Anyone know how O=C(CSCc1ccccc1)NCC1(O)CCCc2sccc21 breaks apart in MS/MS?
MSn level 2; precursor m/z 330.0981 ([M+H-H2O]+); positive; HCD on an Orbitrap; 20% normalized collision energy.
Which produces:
91.0541 (100) C7H7+; 92.0164 (7) C2H6NOS+; 102.0007 (6) C3H4NOS+; 105.0698 (6); 137.0419 (9) C8H9S+; 147.0264 (3) C9H7S+; 149.0419 (28) C9H9S+; 165.0370 (4) C9H9OS+; 166.0686 (52) C9H12NS+; 182.0636 (28) C9H12NOS+; 229.1049 (10); 239.0439 (3) C11H13NOS2+; 239.0892 (38); 256.1157 (6); 330.0984 (57) C18H20NOS2+
